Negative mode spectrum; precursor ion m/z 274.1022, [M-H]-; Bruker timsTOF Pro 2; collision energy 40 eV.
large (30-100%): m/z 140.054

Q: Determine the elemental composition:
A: C14H17N3OS
Q: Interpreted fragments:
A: 140.054 C7H10NS-
Q: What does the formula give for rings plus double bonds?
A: 8
Q: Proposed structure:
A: CC(C)(C)c1ncc(C(=O)Nc2ccnc(C)c2)s1
